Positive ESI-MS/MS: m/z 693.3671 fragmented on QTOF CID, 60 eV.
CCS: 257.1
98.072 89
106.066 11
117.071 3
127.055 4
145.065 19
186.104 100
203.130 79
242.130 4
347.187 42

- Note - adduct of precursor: [2M+H]+
- Which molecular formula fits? C21H22N4O
- Product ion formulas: 347.187 C21H23N4O+; 203.130 C11H15N4+; 186.104 C11H12N3+; 145.065 C10H9O+; 98.072 C4H8N3+
- Annotation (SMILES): Cc1nnc(C(NC(=O)C2CC2c2ccccc2)c2ccccc2)n1C
